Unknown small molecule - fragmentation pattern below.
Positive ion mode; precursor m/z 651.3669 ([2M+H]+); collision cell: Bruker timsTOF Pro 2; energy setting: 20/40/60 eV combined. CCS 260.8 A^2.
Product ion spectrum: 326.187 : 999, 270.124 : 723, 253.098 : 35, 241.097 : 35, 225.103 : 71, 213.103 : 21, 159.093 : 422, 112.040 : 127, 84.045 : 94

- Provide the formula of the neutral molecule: C19H23N3O2
- SMILES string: CC(C)(C)N1CC(c2nc(-c3ccc4c(c3)CCC4)no2)CC1=O
